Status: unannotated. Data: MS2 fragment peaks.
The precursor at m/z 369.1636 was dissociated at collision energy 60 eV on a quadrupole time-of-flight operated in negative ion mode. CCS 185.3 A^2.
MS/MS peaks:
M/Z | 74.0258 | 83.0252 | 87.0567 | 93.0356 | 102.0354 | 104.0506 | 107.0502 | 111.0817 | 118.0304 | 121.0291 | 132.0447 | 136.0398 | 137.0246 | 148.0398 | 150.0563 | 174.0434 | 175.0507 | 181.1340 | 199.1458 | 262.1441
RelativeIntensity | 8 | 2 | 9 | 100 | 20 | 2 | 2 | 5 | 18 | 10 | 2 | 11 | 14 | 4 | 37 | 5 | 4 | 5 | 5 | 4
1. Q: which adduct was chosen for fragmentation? [M-H]-
2. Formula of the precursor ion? C18H23F2N2O4-
3. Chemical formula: C18H24F2N2O4
4. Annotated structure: O=C(CNC(=O)c1ccccc1OC(F)F)NCC1(O)CCCCCC1
